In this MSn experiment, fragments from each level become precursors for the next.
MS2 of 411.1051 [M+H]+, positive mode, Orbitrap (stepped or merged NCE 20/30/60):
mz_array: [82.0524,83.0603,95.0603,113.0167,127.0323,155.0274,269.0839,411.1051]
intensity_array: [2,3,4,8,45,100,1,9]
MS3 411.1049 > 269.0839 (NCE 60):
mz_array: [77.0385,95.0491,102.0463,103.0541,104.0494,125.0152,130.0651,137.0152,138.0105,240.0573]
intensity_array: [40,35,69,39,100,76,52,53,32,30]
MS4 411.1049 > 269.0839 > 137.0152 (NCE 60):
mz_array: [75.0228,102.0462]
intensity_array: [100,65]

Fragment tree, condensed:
C21H20ClN4OS+ -(C5H6N2OS)-> C16H14ClN2+ -(C8H8N2)-> C8H6Cl+
Formula	C21H19ClN4OS
Smiles	N1=C(c2ccccc2)CC(c2ccc(Cl)cc2)N1C(=O)CSc1nccn1C
Name	2-[5-(4-chlorophenyl)-3-phenyl-4,5-dihydro-1H-pyrazol-1-yl]-2-oxoethyl 1-methyl-1H-imidazol-2-yl sulfide
